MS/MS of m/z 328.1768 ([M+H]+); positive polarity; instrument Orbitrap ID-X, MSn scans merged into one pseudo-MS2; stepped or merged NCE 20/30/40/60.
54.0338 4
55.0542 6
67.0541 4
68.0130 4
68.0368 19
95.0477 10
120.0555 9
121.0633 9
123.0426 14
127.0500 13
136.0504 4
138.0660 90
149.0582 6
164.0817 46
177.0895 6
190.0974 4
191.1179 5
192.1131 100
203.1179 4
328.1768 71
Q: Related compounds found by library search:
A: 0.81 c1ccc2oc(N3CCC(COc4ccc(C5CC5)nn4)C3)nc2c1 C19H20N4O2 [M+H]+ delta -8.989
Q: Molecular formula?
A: C17H21N5O2
Q: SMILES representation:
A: COc1cnc(N2CCC(COc3ccc(C4CC4)nn3)C2)nc1
Q: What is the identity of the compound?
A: 3-cyclopropyl-6-{[1-(5-methoxypyrimidin-2-yl)pyrrolidin-3-yl]methoxy}pyridazine
